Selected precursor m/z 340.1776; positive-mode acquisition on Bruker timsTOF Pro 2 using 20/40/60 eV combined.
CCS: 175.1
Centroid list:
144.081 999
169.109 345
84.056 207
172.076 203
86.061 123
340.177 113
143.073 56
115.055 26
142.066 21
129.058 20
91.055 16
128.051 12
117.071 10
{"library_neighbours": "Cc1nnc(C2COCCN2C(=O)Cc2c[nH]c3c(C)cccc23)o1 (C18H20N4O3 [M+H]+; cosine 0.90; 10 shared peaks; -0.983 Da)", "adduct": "[M+H]+", "formula": "C18H21N5O2", "fragments": "172.076 C11H10NO+; 169.109 C7H13N4O+; 144.081 C10H10N+; 143.073 C10H9N+; 86.061 C4H8NO+; 84.056 C3H6N3+", "smiles": "Cc1cccc2[nH]cc(CC(=O)N3CCOCC3c3ncnn3C)c12", "name": "1-[3-(1-methyl-1H-1,2,4-triazol-5-yl)morpholin-4-yl]-2-(4-methyl-1H-indol-3-yl)ethan-1-one"}
